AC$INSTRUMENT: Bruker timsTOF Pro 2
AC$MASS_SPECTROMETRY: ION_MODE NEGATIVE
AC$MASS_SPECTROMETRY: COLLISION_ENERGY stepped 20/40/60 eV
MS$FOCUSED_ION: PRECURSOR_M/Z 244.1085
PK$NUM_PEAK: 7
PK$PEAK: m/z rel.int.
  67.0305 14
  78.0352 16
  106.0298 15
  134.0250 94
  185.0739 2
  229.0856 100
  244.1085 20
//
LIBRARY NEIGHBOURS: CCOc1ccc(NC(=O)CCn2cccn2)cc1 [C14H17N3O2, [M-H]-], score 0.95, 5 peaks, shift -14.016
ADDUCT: [M-H]-
NEUTRAL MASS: 245.1164
CANDIDATE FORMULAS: C10H19ClF3N (-0.1 ppm), C13H15N3O2 (-2.7 ppm), C8H15F4N3O (+2.7 ppm), C8H18F3N3S (-6.4 ppm), C9H11N9 (+8.3 ppm); 10 CHNOPSFCl formulas within 10 ppm
FORMULA: C13H15N3O2
FRAGMENTS: 229.0856 C12H11N3O2-; 134.0250 C7H4NO2-; 106.0298 C6H4NO-; 78.0352 C5H4N-; 67.0305 C3H3N2-
SMILES: COc1ccc(NC(=O)CCn2cccn2)cc1
